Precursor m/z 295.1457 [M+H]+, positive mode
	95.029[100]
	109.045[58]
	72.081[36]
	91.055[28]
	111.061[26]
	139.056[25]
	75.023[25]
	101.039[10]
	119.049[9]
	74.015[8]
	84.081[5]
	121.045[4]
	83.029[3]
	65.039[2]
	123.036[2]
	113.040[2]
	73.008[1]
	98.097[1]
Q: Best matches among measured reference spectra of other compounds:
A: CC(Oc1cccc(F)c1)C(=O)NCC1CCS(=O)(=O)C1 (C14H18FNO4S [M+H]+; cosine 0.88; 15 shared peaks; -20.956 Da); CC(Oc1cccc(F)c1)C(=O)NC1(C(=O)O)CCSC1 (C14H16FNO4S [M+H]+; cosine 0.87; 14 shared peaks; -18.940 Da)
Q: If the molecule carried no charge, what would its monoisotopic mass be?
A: 294.1380
Q: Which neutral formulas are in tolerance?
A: C15H19FN2O3 (+1.5 ppm), C13H24FO4P (-4.1 ppm), C10H20ClFN6O (+4.4 ppm); 26 CHNOPSFCl formulas within 10 ppm
Q: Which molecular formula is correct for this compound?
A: C15H19FN2O3
Q: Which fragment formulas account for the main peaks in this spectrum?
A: 139.056 C8H8FO+, 111.061 C7H8F+, 109.045 C7H6F+, 101.039 C8H5+, 95.029 C6H4F+, 91.055 C7H7+, 75.023 C6H3+, 72.081 C4H10N+
Q: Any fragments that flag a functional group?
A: 109.045 = fluorobenzyl
Q: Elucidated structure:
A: CC(Oc1cccc(F)c1)C(=O)NCC(=O)N1CCCC1
Q: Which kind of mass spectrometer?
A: Bruker timsTOF Pro 2
Q: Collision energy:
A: 60 eV
Q: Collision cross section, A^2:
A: 171.9
